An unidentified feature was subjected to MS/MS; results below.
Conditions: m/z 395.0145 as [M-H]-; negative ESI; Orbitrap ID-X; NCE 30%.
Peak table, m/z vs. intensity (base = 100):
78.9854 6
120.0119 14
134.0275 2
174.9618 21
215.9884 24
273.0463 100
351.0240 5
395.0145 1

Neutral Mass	396.0217
Precursor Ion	C13H16ClN2O6S2-
Fragments	273.0463 C11H14ClN2O2S-; 215.9884 C8H7ClNO2S-; 174.9618 C6H4ClO2S-; 120.0119 C3H6NO2S-; 78.9854 CH3O2S-
Formula	C13H17ClN2O6S2
Rdbe	6
Groups	carboxylic acid; sulfonamide; benzene ring; aryl chloride
Smiles	CS(=O)(=O)N1CCCN(S(=O)(=O)c2cc(Cl)cc(C(=O)O)c2)CC1
